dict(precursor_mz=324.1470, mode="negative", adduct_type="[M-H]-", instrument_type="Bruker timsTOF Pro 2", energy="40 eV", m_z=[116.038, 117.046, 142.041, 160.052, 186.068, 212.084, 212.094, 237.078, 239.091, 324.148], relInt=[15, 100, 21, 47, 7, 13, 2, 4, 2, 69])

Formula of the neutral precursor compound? C17H19N5O2. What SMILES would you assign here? c12nc[nH]c1cccc2C(=O)NC1CCCOC1c1cnn(C)c1.
